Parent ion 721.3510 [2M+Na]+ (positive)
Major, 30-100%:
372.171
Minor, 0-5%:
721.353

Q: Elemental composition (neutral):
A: C18H24FN3O3
Q: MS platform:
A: Bruker timsTOF Pro 2
Q: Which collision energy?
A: 20 eV
Q: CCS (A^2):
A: 255.6
